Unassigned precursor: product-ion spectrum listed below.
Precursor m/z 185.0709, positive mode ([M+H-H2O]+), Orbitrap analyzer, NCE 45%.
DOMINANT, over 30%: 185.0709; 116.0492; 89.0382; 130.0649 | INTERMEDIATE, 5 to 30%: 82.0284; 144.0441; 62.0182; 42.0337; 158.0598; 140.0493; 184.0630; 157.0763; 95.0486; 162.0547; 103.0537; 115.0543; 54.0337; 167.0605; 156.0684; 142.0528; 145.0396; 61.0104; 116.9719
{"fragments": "184.0630 C11H8N2O+, 140.0493 C10H6N+, 89.0382 C7H5+", "formula": "C11H10N2O2", "rdbe": "8", "groups": "carboxylic acid; benzene ring; pyrazole", "smiles": "OC(=O)c1ccccc1-n1ccc(C)n1"}
